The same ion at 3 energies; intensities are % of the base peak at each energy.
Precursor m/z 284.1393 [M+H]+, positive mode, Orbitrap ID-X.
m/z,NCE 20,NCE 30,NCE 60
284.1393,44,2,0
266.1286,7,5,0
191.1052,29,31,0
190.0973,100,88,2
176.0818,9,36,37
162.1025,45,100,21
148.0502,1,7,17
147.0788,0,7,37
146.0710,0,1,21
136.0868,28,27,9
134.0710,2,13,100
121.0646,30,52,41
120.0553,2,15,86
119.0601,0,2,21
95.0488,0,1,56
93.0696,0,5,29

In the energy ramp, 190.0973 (C10H12N3O+) starts as the base peak and 134.0710 (C7H8N3+) ends as it.
{"fragments": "191.1052 C10H13N3O+, 190.0973 C10H12N3O+, 176.0818 C9H10N3O+, 162.1025 C9H12N3+, 148.0502 C7H6N3O+, 147.0788 C8H9N3+, 146.0710 C8H8N3+, 136.0868 C7H10N3+", "formula": "C16H17N3O2", "smiles": "CC(Oc1ccccc1)C(=O)Nc1nccnc1C1CC1"}
